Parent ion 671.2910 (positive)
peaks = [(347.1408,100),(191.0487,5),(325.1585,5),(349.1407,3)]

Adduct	[2M+Na]+
Neutral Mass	324.1508
Formula	C16H24N2O3S
Fragments	191.0487 C6H11N2O3S+
Rdbe	6
Groups	lactam; sulfonamide; benzene ring
Smiles	Cc1cc(C)c(C)c(S(=O)(=O)NC2CCCCNC2=O)c1C
Name	2,3,5,6-tetramethyl-N-(2-oxoazepan-3-yl)benzene-1-sulfonamide
Instrument	Bruker timsTOF Pro 2
Collision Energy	40 eV
Ccs	256.3
